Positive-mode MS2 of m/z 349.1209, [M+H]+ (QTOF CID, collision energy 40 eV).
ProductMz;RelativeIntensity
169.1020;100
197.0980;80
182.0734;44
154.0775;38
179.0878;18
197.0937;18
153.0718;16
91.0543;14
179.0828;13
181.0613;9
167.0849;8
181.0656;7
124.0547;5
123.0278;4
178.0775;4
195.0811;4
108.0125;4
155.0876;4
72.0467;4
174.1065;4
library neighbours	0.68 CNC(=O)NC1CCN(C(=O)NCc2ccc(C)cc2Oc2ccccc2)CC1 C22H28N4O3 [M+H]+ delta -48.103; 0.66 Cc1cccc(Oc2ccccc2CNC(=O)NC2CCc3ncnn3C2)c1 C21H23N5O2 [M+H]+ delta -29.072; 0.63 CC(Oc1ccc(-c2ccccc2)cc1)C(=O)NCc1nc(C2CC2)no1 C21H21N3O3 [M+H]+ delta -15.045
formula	C17H20N2O4S
smiles	Cc1ccccc1Oc1ccccc1CNC(=O)CNS(C)(=O)=O
